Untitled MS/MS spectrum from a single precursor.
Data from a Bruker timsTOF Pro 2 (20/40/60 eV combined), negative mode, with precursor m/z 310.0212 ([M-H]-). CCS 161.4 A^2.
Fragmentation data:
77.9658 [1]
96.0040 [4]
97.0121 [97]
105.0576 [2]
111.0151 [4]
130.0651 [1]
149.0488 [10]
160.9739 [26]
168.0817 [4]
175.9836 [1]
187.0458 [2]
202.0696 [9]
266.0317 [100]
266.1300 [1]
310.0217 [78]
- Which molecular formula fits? C13H13NO4S2
- Elucidated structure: Cc1ccc(S(=O)(=O)Nc2c(C)cccc2C(=O)O)s1
